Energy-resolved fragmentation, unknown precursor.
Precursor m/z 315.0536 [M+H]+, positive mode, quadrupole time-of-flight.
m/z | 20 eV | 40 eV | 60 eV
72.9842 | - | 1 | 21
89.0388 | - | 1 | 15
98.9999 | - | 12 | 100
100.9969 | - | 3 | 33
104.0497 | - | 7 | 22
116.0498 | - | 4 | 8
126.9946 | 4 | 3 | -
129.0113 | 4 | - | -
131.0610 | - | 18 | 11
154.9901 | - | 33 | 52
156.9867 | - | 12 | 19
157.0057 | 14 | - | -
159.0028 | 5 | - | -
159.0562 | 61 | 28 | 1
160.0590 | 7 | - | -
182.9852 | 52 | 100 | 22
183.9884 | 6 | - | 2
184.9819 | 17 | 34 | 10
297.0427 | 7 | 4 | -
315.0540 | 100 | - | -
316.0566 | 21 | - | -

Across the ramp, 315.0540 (C16H12ClN2O3+) is the base peak at the low end and 98.9999 (C5H4Cl+) at the high end.
fragments: 182.9852 C8H4ClO3+; 159.0562 C9H7N2O+; 157.0057 C7H6ClO2+; 154.9901 C7H4ClO2+; 131.0610 C8H7N2+; 104.0497 C7H6N+; 98.9999 C5H4Cl+; 89.0388 C7H5+
formula: C16H11ClN2O3
smiles: Cc1cccc(NC(=O)c2cc(Cl)c3c(c2)OCO3)c1C#N
